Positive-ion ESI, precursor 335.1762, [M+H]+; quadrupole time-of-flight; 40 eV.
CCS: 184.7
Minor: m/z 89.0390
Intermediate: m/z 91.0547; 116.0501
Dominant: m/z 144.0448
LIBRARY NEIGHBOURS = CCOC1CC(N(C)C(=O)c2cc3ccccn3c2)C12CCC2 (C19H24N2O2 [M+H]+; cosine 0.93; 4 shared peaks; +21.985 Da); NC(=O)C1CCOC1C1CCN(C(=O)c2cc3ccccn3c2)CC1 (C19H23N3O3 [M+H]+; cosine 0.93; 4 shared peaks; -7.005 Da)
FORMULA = C21H22N2O2
SMILES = Cc1ccc(C(=O)N2CCCC(CO)(c3ccccc3)C2)cc1C#N
NAME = 5-[3-(hydroxymethyl)-3-phenylpiperidine-1-carbonyl]-2-methylbenzonitrile
